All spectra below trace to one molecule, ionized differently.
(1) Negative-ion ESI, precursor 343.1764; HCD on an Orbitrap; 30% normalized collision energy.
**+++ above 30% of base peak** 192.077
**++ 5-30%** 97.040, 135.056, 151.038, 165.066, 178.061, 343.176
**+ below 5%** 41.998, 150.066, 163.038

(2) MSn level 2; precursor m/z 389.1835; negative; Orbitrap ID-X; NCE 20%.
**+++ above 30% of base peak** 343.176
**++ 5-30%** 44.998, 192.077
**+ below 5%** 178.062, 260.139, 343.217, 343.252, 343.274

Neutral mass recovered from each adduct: 344.1837 from 343.1764 as [M-H]-, 344.1853 from 389.1835 as [M+HCOO]-.
FORMULA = C18H24N4O3
FRAGMENTS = from the [M+HCOO]- precursor, 343.176 C18H23N4O3-
SMILES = CCc1noc2nc(C)n(CC(=O)NCCC3=CCCCC3)c(=O)c12
